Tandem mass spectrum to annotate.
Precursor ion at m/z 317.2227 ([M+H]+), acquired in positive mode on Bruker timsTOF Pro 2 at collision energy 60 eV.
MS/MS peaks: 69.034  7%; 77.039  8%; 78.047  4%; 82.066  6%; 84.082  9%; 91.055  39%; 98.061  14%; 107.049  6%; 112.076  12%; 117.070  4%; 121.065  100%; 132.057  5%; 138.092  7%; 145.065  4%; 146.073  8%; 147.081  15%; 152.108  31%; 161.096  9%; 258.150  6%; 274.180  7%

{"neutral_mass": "316.2151", "formula": "C19H28N2O2", "rdbe": "7", "smiles": "COc1cccc(CC2CCN(C(=O)C3CCNC3C)CC2)c1"}
